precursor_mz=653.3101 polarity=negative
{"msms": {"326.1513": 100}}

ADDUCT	[2M-H]-
FORMULA	C18H21N3O3
FRAGMENTS	326.1513 C18H20N3O3-
RDBE	10
INSTRUMENT	Bruker timsTOF Pro 2
COLLISION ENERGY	20 eV
CCS	247.7
